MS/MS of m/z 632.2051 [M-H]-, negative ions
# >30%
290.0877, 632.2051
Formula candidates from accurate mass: C23H39NO19 (+1.2 ppm), C28H34Cl2FN9O3 (-3.5 ppm), C27H30F3N9O4S (+4.8 ppm); 393 CHNOPSFCl formulas within 5 ppm. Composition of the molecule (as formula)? C23H39NO19. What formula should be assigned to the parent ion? C23H38NO19-. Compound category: Lipids and lipid-like molecules / Fatty Acyls. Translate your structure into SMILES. CC(=O)NC1C(O)CC(OC2C(O)C(CO)OC(OC(C(O)CO)C(O)C(O)C=O)C2O)(C(=O)O)OC1C(O)C(O)CO. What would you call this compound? 3'-Sialyllactose. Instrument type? Orbitrap ID-X. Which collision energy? 20% (normalized).
